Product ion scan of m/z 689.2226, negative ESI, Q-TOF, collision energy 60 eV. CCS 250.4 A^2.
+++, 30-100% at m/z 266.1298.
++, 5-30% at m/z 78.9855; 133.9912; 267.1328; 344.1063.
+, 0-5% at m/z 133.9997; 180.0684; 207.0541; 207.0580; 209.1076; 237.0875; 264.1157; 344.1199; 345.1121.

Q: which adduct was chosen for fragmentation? [2M-H]-
Neutral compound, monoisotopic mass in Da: 345.1147
MolecularFormula: C17H19N3O3S
Top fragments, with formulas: 266.1298 C16H16N3O-; 133.9912 C3H4NO3S-; 78.9855 CH3O2S-
Predicted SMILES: CCn1c2ccccc2c2cc(NC(=O)CNS(C)(=O)=O)ccc21
Can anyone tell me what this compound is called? N-(9-ethyl-9H-carbazol-3-yl)-2-methanesulfonamidoacetamide
